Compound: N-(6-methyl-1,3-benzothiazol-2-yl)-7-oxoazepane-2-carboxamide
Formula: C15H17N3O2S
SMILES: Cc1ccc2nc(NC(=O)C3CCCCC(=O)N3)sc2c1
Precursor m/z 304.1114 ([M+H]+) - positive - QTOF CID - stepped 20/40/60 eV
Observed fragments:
peakList <- data.frame(mz = c(112.0762, 150.0253, 165.0490, 258.1065, 259.0910, 304.1122),
  intensity = c(115, 71, 1000, 69, 102, 306))
